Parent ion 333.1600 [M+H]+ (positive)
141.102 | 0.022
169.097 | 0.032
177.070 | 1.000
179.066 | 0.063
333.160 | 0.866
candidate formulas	C10H25FN4O5S (-0.7 ppm), C13H24N4O4S (+2.7 ppm), C11H27ClFN4O2P (-5.1 ppm), C8H22F2N8O2S (-8.2 ppm); 51 CHNOPSFCl formulas within 10 ppm
formula	C13H24N4O4S
fragments	177.070 C6H13N2O2S+, 169.097 C8H13N2O2+
rdbe	4
smiles	CS(=O)(=O)N1CCN(CC(=O)NC2CCCCNC2=O)CC1
name	2-(4-methanesulfonylpiperazin-1-yl)-N-(2-oxoazepan-3-yl)acetamide
instrument	Bruker timsTOF Pro 2
collision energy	20 eV
ccs	182.6
